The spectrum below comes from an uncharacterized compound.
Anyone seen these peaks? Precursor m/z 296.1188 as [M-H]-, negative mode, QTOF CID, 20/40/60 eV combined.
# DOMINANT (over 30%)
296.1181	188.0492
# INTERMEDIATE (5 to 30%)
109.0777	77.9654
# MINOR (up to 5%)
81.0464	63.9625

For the [M-H]- case the neutral comes to 296.1188 + 1.0073 = 297.1261 Da.
Got 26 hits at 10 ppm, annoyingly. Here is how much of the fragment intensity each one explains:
C12H19N5O2S +0.4 ppm, 100%
C9H20FN5O3S -3.4 ppm, 100%
C10H24N3O3PS -5.1 ppm, 100%
Parsimony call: C12H19N5O2S (+0.4 ppm, RDBE 6) beats C9H20FN5O3S, which covers the fragments equally but needs more heteroatom kinds.
Main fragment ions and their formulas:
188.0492 C6H10N3O2S-, loss of C6H8N2
109.0777 C6H9N2-, loss of C6H9N3O2S
77.9654 NO2S-, loss of C12H18N4
63.9625 O2S-, loss of C12H18N5
Everything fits Cc1nn(C)c(C)c1S(=O)(=O)NC(C)c1cnn(C)c1, a C12H19N5O2S molecule.
Isomers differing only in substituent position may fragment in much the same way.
